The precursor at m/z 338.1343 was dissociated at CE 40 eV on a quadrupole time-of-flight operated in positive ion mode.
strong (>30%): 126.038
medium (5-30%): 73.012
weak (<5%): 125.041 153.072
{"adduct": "[M+H]+", "formula": "C16H20FN3O2S", "smiles": "Cc1cnc(C(C)NC(=O)NC(C)COc2ccccc2F)s1"}
